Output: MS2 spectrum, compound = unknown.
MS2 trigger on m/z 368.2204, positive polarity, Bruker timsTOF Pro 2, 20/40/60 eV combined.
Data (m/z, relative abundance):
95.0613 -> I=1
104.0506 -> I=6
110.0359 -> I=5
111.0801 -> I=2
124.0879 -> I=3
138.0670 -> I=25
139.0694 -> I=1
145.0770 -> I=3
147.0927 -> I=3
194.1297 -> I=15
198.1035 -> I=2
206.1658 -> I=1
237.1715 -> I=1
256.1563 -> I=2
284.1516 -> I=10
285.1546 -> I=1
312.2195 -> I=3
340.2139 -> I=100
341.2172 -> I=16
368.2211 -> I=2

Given [M+H]+, one obtains M = 368.2204 - 1.0073 = 367.2131 Da.
Q: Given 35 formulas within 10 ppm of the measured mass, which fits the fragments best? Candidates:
C16H26FN7O2 -0.2 ppm, 84%
C19H25N7O +2.9 ppm, 91%
C19H33N3S2 +4.2 ppm, 65%
C14H25F4N7 +6.4 ppm, 66%
C18H29N3O5 +6.5 ppm, 90%
The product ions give C19H25N7O and C18H29N3O5 the same support; formula: C19H25N7O (+2.9 ppm, RDBE 11).
Given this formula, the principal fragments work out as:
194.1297 C10H16N3O+, loss of C9H10N4
147.0927 C9H11N2+, loss of C10H15N5O
138.0670 C6H8N3O+, loss of C13H18N4
110.0359 C4H4N3O+, loss of C15H22N4
104.0506 C7H6N+, loss of C12H20N6O
Observed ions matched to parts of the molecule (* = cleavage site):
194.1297 *C(=O)Nc1cnn(CC(C)C)c1CC
138.0670 *C(=O)Nc1cnn(*)c1CC
Answer: C19H25N7O, C(C)(C(=O)Nc1cnn(CC(C)C)c1CC)n1nnc(-c2ccccc2)n1
